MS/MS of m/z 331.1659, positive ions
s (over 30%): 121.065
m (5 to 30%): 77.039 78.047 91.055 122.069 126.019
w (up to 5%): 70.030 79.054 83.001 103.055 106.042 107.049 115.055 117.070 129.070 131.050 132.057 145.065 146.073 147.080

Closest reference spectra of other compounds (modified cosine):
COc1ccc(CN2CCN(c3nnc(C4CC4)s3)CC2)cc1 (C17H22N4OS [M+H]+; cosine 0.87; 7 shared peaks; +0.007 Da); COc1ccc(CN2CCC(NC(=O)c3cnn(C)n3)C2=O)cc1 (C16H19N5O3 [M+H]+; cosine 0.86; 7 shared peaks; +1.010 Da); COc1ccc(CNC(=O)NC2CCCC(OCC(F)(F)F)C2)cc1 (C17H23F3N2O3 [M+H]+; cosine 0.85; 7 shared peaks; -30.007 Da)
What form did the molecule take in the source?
[M+H]+
Exact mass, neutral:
330.1580
What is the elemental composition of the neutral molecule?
C18H22N2O4
Label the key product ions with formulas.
121.065 C8H9O+, 91.055 C7H7+, 77.039 C6H5+
SMILES:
COc1ccc(CC2CCN(C(=O)c3cc(OC)no3)CC2)cc1
Instrument:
Bruker timsTOF Pro 2
Which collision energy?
60 eV
Collision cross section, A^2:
184.8
